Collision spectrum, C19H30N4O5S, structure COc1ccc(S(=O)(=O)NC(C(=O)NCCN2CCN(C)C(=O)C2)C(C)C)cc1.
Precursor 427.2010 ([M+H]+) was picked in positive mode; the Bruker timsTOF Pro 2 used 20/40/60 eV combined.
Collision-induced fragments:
77.038; 115 [C6H5+]
107.050; 256 [C7H7O+]
123.044; 150
141.103; 127 [C7H13N2O+]
171.012; 769 [C7H7O3S+]
242.085; 378 [C11H16NO3S+]
313.122; 161 [C14H21N2O4S+]
427.202; 1000 [C19H31N4O5S+]
Collision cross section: 200.0
